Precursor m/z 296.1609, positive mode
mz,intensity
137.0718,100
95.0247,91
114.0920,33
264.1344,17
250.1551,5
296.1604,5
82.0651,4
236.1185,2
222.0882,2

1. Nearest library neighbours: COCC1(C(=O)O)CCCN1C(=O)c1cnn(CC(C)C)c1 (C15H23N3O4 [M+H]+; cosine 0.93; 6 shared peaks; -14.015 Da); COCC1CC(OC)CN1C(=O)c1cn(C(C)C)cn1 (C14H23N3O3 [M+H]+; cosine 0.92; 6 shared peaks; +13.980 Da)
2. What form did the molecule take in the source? [M+H]+
3. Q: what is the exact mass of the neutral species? 295.1532
4. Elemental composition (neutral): C14H21N3O4
5. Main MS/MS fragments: 137.0718 C7H9N2O+, 114.0920 C6H12NO+, 95.0247 C4H3N2O+
6. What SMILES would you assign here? CCCn1cc(C(=O)N2CCCC2(COC)C(=O)O)cn1
7. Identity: 2-(methoxymethyl)-1-(1-propyl-1H-pyrazole-4-carbonyl)pyrrolidine-2-carboxylic acid
8. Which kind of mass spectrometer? Bruker timsTOF Pro 2
9. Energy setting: 20/40/60 eV combined
10. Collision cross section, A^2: 167.2
